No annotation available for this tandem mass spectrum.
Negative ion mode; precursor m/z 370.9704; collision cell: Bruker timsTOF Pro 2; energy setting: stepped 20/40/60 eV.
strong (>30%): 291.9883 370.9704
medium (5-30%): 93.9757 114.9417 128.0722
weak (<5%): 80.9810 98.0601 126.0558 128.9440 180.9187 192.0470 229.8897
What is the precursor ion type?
[M-H]-
What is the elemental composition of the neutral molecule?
C11H14Cl2N2O4S2
Please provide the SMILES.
NC(=O)C1(CNS(=O)(=O)c2cc(Cl)sc2Cl)CCOCC1
